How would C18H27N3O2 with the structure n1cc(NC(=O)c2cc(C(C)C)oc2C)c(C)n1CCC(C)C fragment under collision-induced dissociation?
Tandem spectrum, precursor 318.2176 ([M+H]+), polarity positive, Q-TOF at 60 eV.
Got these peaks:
MZ=79.0551|INT=26 MZ=81.0706|INT=41 MZ=96.0562|INT=10 MZ=105.0705|INT=16 MZ=109.0289|INT=23 MZ=109.0655|INT=14 MZ=124.0512|INT=20 MZ=151.0761|INT=100
CCS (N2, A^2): 192.4
